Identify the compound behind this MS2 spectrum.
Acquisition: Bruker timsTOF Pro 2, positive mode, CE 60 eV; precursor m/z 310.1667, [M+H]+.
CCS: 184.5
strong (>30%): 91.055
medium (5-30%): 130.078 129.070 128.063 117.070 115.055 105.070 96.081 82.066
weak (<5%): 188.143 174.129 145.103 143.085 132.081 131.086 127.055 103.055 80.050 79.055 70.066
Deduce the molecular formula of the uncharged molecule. C17H19N5O. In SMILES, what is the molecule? N#Cc1ncn(CC(=O)N2CCC(Cc3ccccc3)CC2)n1.
